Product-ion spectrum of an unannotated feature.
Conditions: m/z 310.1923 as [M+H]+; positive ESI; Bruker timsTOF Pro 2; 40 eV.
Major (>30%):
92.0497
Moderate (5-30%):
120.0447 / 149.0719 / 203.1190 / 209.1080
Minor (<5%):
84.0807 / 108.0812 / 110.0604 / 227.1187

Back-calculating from [M+H]+, 310.1923 - 1.0073 yields a neutral mass of 309.1850 Da.
Searched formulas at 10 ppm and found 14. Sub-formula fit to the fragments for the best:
C16H24FN3O2 -0.7 ppm, 90%
C19H23N3O +2.9 ppm, 96%
C16H27N3OS -8.0 ppm, 90%
Highest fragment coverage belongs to C19H23N3O, which deviates by +2.9 ppm and has RDBE 10.
Major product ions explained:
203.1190 C12H15N2O+, loss of C7H9N
149.0719 C8H9N2O+, loss of C11H15N
120.0447 C7H6NO+, loss of C12H18N2
92.0497 C6H6N+, loss of C13H18N2O
Matched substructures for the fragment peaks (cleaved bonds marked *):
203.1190 *C1CCN(C(=O)c2cccc(C)n2)CC1
120.0447 *C(=O)c1cccc(C)n1
92.0497 *c1cccc(C)n1
So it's Cc1cccc(NC2CCN(C(=O)c3cccc(C)n3)CC2)c1, which fits C19H23N3O.
